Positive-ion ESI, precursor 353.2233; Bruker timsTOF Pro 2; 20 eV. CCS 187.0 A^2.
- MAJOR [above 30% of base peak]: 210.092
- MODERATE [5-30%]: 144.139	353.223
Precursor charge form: [M+H]+
Possible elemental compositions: C17H31F3N2S (+0.1 ppm), C20H33O3P (-2.0 ppm), C22H28N2O2 (+2.7 ppm), C14H32N4O4S (+4.5 ppm), C15H25FN8O (+7.1 ppm); 30 CHNOPSFCl formulas within 10 ppm
Give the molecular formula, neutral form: C22H28N2O2
Unsaturation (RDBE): 10
Substructures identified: amide; alcohol; aniline nitrogen; benzene ring; pyrrolidine
Identify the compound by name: (1-{2-[(4-methylphenyl)amino]benzoyl}-3-propylpyrrolidin-3-yl)methanol
Structure, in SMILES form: CCCC1(CO)CCN(C(=O)c2ccccc2Nc2ccc(C)cc2)C1
